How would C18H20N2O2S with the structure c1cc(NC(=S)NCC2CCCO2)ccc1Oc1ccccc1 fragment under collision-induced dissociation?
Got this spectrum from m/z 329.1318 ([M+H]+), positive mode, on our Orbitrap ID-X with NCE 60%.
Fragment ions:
| m/z | intensity |
| :--- | :--- |
| 43.0176 | 41 |
| 55.0540 | 10 |
| 56.0492 | 18 |
| 57.0696 | 43 |
| 67.0538 | 78 |
| 84.0803 | 21 |
| 85.0644 | 100 |
| 93.0569 | 18 |
| 102.0908 | 26 |
| 135.0133 | 34 |
| 141.0695 | 15 |
| 228.0477 | 14 |
